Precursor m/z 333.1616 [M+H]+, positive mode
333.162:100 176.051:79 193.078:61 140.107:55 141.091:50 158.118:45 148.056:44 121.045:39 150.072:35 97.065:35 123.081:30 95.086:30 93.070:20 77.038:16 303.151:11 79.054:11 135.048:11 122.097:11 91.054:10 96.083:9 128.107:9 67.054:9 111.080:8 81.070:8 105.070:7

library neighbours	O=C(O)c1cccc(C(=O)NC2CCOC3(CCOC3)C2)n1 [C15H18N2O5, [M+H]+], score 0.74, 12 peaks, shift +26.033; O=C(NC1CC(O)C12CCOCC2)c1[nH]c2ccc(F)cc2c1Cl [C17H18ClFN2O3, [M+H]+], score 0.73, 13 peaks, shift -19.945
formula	C18H21FN2O3
precursor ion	C18H22FN2O3+
fragments	193.078 C10H10FN2O+; 176.051 C10H7FNO+; 158.118 C8H16NO2+; 150.072 C9H9FN+; 148.056 C9H7FN+; 141.091 C8H13O2+; 140.107 C8H14NO+; 97.065 C6H9O+
name	N-{1,8-dioxaspiro[4.5]decan-4-yl}-7-fluoro-4-methyl-1H-indole-2-carboxamide
smiles	Cc1ccc(F)c2[nH]c(C(=O)NC3CCOC34CCOCC4)cc12
instrument	Bruker timsTOF Pro 2
collision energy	stepped 20/40/60 eV
ccs	181.0
